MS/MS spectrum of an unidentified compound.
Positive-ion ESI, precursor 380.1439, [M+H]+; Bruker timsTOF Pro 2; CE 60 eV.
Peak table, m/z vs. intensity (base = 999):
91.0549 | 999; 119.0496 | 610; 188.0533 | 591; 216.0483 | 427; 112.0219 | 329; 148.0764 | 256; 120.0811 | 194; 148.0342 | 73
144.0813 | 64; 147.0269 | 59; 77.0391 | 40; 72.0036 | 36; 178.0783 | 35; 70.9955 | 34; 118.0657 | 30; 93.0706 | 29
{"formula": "C21H21N3O2S", "smiles": "CNC(=O)c1cccc(CNC(=O)c2sc(Cc3ccccc3)nc2C)c1"}
